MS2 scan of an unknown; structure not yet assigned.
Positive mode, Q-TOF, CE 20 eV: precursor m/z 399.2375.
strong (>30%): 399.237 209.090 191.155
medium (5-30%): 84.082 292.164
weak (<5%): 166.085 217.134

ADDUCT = [M+H]+
FORMULA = C20H29F3N4O
SMILES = CN(c1ccccc1)C1CCN(C(=O)NC2CCN(CC(F)(F)F)CC2)CC1
